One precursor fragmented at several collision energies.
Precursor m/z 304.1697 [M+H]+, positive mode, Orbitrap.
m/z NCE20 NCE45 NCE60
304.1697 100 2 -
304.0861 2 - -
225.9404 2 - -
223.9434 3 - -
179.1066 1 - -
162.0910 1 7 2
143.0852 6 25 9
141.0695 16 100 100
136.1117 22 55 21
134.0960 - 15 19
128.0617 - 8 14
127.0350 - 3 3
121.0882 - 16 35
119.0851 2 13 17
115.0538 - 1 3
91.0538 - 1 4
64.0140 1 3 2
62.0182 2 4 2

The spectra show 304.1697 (C21H22NO+) as the strongest signal at low energy, with 141.0695 (C11H9+) taking its place at high energy.
Determine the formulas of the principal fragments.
143.0852 C11H11+; 141.0695 C11H9+; 136.1117 C9H14N+; 134.0960 C9H12N+; 128.0617 C10H8+; 121.0882 C8H11N+; 119.0851 C9H11+
Neutral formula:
C21H21NO
Output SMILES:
Cc1cc(C)c(NC(=O)Cc2cccc3ccccc23)c(C)c1
